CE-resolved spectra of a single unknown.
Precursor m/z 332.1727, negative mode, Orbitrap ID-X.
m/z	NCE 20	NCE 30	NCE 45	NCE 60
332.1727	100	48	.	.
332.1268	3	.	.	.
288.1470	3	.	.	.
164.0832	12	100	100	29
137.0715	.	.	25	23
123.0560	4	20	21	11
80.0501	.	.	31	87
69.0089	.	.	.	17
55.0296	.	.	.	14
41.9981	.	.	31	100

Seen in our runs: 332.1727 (C16H22N5O3-) tops the low-energy scan, 41.9981 (CNO-) tops the high-energy scan.
- How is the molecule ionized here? [M-H]-
- Product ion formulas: 164.0832 C8H10N3O-; 137.0715 C7H9N2O-; 123.0560 C6H7N2O-; 80.0501 C5H6N-; 69.0089 C2HN2O-; 55.0296 C2H3N2-; 41.9981 CNO-
- Provide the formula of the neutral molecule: C16H23N5O3
- Annotation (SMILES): CC1=NNC(=O)C1CCNC(=O)c1nn(C)c2c1CC(C)OC2C
